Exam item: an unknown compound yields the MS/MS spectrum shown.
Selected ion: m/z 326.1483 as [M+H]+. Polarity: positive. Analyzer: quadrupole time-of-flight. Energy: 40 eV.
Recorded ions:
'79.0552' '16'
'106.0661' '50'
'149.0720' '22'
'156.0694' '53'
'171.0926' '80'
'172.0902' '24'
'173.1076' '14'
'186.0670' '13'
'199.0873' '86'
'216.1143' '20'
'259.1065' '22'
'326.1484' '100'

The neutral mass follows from [M+H]+ as 326.1483 - 1.0073 = 325.1410 Da.
Taking C16H18F3N3O from the 37 candidates at 10 ppm (+2.5 ppm error, RDBE 8).
Fragment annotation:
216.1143 C12H14N3O+, loss of C4H5F3
199.0873 C12H11N2O+, loss of C4H8F3N
186.0670 C10H8N3O+, loss of C6H11F3
173.1076 C11H13N2+, loss of C5H6F3NO
For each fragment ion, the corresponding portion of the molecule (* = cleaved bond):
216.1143 *NC(=O)c1ccc2cnc(C3CC3)n2c1C
199.0873 *C(=O)c1ccc2cnc(C3CC3)n2c1C
173.1076 *c1ccc2cnc(C3CC3)n2c1C
Compound: Cc1c(C(=O)NC(C)(C)C(F)(F)F)ccc2cnc(C3CC3)n12; Formula: C16H18F3N3O
